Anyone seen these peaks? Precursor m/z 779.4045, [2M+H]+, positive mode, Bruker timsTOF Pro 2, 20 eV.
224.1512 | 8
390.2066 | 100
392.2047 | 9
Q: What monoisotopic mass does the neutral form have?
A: 389.1982
Q: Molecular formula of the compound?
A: C20H28ClN5O
Q: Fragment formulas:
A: 224.1512 C10H18N5O+
Q: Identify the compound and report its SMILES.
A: C(C)(C)C(c1ccccc1Cl)N(C)C(=O)c1nnn(C2CCNCC2)c1C
